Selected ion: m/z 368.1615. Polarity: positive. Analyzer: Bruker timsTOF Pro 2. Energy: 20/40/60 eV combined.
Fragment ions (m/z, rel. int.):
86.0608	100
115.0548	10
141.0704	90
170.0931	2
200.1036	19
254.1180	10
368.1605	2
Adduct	[M+H]+
Formula	C20H21N3O4
Smiles	COCc1nc(C2COCCN2C(=O)Cc2ccc3ccccc3c2)no1
Name	1-{3-[5-(methoxymethyl)-1,2,4-oxadiazol-3-yl]morpholin-4-yl}-2-(naphthalen-2-yl)ethan-1-one
